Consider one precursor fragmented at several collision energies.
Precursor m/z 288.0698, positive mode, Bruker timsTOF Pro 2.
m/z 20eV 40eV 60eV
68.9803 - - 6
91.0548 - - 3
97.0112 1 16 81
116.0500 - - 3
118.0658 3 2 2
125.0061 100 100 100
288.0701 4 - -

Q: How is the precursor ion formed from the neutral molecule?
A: [M+H]+
Q: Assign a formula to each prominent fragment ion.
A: 125.0061 C6H5OS+; 97.0112 C5H5S+
Q: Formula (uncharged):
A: C15H13NO3S
Q: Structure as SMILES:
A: Cc1cscc1C(=O)N1CC(C(=O)O)c2ccccc21
